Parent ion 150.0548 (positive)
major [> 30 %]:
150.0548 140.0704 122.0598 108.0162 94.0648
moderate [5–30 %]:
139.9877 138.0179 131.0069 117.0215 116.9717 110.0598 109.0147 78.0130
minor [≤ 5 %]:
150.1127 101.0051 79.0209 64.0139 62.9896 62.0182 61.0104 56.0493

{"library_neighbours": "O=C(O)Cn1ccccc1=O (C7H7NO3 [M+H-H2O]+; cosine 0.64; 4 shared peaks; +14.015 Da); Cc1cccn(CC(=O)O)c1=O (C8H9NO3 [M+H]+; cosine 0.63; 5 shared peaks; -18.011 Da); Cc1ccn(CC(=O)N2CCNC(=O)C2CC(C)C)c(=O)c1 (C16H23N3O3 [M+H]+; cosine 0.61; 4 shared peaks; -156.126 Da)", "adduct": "[M+H-H2O]+", "formula": "C8H9NO3", "groups": "carboxylic acid; pyridine", "smiles": "Cc1ccn(CC(=O)O)c(=O)c1", "instrument": "Orbitrap ID-X", "collision_energy": "20% (normalized)"}
